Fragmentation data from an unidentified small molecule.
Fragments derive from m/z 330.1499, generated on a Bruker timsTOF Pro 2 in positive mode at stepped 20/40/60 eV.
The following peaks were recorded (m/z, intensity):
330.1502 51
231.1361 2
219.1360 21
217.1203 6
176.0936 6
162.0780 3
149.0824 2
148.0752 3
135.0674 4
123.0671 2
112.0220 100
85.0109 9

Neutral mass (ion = [M+H]+): 330.1499 - 1.0073 = 329.1426 Da.
There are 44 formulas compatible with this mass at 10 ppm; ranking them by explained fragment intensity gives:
C15H19N7S +1.1 ppm, 100%
C16H21F2NO4 -3.8 ppm, 100%
C12H17F2N7O2 +4.4 ppm, 100%
Equal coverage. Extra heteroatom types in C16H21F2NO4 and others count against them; C15H19N7S stands (+1.1 ppm, RDBE 10).
Key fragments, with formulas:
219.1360 C10H15N6+, loss of C5H5NS
217.1203 C10H13N6+, loss of C5H7NS
176.0936 C8H10N5+, loss of C7H10N2S
135.0674 C6H7N4+, loss of C9H13N3S
112.0220 C5H6NS+, loss of C10H14N6
Which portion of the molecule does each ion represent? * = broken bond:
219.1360 *N1CCN(c2cncc3nc(C)nn23)CC1
217.1203 *N1CCN(c2cncc3nc(C)nn23)CC1
135.0674 *c1cncc2nc(C)nn12
112.0220 *Cc1scnc1C
Identification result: 1-[(4-methyl-1,3-thiazol-5-yl)methyl]-4-{2-methyl-[1,2,4]triazolo[1,5-a]pyrazin-5-yl}piperazine (C15H19N7S) with SMILES Cc1nc2cncc(N3CCN(Cc4scnc4C)CC3)n2n1.
